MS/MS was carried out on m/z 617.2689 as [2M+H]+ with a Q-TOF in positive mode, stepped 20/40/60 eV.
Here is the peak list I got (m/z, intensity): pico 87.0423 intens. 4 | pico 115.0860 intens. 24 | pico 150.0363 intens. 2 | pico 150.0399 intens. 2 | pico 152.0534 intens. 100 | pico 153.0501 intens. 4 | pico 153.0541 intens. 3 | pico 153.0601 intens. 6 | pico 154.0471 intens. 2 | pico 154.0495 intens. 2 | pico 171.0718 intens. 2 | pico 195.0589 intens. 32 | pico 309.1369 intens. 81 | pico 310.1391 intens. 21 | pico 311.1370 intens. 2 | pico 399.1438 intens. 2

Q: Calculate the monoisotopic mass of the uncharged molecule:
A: 308.1307
Q: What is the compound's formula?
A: C14H20N4O2S
Q: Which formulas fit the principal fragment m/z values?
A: 309.1369 C14H21N4O2S+, 195.0589 C9H11N2OS+, 152.0534 C8H10NS+
Q: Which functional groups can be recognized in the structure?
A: lactam; urea; thiazole
Q: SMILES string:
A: C1(C(NC(=O)NC2CCN(C)C2=O)c2nc(C)cs2)CC1
